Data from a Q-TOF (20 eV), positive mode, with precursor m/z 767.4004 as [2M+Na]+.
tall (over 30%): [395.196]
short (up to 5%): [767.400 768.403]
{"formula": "C21H28N2O4"}
